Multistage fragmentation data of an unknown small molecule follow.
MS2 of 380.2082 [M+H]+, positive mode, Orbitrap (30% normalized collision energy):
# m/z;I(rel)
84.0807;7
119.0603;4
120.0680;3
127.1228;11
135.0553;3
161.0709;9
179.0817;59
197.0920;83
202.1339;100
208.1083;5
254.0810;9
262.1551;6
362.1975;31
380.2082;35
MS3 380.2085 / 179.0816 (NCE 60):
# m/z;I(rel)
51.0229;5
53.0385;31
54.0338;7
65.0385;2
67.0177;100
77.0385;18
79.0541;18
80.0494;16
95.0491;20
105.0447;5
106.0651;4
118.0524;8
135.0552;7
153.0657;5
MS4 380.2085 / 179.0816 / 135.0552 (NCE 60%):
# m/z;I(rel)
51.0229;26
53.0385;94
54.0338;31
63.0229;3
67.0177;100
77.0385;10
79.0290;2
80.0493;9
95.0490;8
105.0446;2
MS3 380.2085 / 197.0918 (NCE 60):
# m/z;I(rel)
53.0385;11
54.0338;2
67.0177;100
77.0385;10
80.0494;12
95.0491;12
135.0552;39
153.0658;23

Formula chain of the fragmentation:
C21H26N5O2+, minus C12H15N3 gives C9H11N2O2+, minus C2H4O gives C7H7N2O+
Neutral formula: C21H25N5O2
Can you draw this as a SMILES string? CC1Cc2c(C(=O)N3CCC(c4c[nH]c5ncccc45)CC3)n[nH]c2C(C)O1
